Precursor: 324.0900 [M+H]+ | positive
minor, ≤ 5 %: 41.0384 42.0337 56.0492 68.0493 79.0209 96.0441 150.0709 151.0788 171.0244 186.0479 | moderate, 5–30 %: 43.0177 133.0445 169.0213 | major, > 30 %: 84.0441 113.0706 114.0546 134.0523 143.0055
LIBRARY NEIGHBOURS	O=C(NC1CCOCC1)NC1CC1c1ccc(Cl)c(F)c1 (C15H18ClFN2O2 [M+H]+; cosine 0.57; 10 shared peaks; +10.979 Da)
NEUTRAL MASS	323.0837
FORMULA	C15H15ClFN3O2
GROUPS	urea, benzene ring, aryl fluoride, aryl chloride
SMILES	Cc1cc(CNC(=O)NC2CC2c2ccc(Cl)c(F)c2)no1
INSTRUMENT	Orbitrap ID-X
COLLISION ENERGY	NCE 60%
